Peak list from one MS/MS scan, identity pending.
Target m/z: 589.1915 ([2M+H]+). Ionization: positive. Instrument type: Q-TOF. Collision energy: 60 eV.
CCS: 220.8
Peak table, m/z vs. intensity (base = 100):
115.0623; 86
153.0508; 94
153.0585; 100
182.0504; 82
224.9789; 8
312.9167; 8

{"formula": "C13H12F2N4O2", "smiles": "O=C(NCc1n[nH]c(=O)[nH]1)C1CC1c1ccc(F)c(F)c1"}
